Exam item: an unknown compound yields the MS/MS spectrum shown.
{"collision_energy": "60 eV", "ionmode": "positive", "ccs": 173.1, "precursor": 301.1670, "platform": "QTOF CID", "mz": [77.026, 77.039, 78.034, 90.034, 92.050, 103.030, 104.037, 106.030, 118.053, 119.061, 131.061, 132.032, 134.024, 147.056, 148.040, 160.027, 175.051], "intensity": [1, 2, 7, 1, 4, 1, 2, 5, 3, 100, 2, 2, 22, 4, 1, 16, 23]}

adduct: [M+H]+
formula: C16H20N4O2
smiles: C1CCC2(N)CN(C(=O)c3occc3-c3cnn(C)c3)CC12
